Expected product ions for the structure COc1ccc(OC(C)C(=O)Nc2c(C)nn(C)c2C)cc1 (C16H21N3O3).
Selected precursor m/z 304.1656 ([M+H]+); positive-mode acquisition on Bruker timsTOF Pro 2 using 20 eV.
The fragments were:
s (> 30 %)	181.1213 / 304.1662 [C16H22N3O3+]
m (5–30 %)	125.0952 [C8H13O+] / 152.0823 [C7H10N3O+] / 152.1191 [C8H14N3+] / 166.0980 [C8H12N3O+] / 180.1140 [C9H14N3O+]
w (≤ 5 %)	124.0868 [C6H10N3+]
